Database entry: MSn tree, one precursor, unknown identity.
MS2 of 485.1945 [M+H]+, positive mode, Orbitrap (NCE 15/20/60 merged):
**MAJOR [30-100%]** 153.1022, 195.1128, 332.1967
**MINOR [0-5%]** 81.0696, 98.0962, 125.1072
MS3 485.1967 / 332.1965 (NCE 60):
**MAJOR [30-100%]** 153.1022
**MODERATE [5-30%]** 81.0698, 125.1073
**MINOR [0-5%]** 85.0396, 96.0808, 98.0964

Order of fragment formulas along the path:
C25H30ClN4O4+, minus C7H4ClNO gives C18H26N3O3+
Formula: C25H29ClN4O4. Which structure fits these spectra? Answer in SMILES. O(CC)c1ccc(NC(=O)CC2C(=O)NC3CCCCC3N2C(=O)Nc2cccc(Cl)c2)cc1.
